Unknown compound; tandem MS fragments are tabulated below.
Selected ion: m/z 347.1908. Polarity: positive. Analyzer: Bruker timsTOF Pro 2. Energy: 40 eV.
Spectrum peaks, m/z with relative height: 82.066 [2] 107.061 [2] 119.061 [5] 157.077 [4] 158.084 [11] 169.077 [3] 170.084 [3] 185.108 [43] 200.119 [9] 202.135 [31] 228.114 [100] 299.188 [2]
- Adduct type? [M+H]+
- Exact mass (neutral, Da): 346.1827
- Precursor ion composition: C18H27N4OS+
- For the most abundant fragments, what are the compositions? 228.114 C13H14N3O+; 202.135 C12H16N3+; 185.108 C12H13N2+
- Looking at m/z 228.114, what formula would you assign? C13H14N3O+
- Which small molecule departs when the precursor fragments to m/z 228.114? C5H13NS
- Formula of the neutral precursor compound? C18H26N4OS
- How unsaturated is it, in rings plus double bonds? 8
- Functional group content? urea, thioether, benzene ring, piperidine, imidazole
- Structure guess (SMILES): CCC(CSC)NC(=O)N1CCC(c2nc3ccccc3[nH]2)CC1
